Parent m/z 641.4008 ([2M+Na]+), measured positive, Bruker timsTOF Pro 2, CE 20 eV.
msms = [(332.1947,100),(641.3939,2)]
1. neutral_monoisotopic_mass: 309.2052
2. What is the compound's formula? C16H27N3O3
